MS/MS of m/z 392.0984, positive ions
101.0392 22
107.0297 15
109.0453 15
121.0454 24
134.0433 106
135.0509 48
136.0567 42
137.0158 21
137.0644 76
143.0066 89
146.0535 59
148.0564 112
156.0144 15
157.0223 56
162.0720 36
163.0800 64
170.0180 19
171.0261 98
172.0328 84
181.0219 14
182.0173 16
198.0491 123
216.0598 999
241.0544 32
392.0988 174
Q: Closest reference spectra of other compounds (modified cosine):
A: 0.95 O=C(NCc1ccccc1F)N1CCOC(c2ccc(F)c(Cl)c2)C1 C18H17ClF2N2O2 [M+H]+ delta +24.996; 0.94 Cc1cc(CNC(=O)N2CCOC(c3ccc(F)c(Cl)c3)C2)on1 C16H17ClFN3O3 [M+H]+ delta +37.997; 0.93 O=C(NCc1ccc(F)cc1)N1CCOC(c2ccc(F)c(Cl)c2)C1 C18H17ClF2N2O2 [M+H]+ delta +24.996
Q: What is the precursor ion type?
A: [M+H]+
Q: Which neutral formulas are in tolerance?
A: C19H16ClF2N3O2 (+3.1 ppm), C12H10F5N9O (-4.4 ppm), C12H22ClNO11 (+7.6 ppm); 157 CHNOPSFCl formulas within 10 ppm
Q: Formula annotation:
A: C19H16ClF2N3O2
Q: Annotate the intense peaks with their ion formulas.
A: 172.0328 C8H8ClFN+
Q: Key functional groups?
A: nitrile; urea; benzene ring; morpholine; aryl fluoride; aryl chloride
Q: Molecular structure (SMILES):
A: N#Cc1ccc(F)c(CNC(=O)N2CCOC(c3ccc(F)c(Cl)c3)C2)c1
Q: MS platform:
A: Bruker timsTOF Pro 2
Q: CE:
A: stepped 20/40/60 eV
Q: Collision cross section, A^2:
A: 189.8
